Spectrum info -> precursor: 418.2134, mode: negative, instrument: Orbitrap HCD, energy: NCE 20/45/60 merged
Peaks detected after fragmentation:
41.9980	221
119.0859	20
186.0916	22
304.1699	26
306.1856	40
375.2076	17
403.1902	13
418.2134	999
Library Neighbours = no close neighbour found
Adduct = [M-H]-
Neutral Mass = 419.2209
Candidate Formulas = C25H29N3O3 (-0.5 ppm), C13H29F4N9S (+1.0 ppm), C19H30N7O2P (+1.9 ppm), C18H29N9OS (-2.1 ppm), C18H26FN9O2 (+3.2 ppm); 41 CHNOPSFCl formulas within 5 ppm
Formula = C25H29N3O3
Fragments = 306.1856 C21H24NO-; 41.9980 CNO-
Smiles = Cc1ccc(CC2CCN(C(=O)c3ccc(C4(C)NC(=O)NC4=O)cc3)CC2)cc1C
